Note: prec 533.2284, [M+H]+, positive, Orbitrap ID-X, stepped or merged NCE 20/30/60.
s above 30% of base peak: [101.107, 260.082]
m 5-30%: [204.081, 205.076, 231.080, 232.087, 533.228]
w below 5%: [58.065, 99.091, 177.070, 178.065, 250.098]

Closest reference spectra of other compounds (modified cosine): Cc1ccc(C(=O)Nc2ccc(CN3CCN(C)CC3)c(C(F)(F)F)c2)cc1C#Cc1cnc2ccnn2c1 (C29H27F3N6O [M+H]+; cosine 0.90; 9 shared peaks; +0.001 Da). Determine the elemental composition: C29H27F3N6O. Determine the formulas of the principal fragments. 260.082 C16H10N3O+; 232.087 C15H10N3+; 101.107 C5H13N2+; 99.091 C5H11N2+; 58.065 C3H8N+. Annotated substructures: amide, tertiary amine, benzene ring, pyridine, piperazine, pyrazole, trifluoromethyl. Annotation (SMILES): Cc1ccc(C(=O)Nc2ccc(CN3CCN(C)CC3)c(C(F)(F)F)c2)cc1C#Cc1cnc2[nH]ncc2c1.
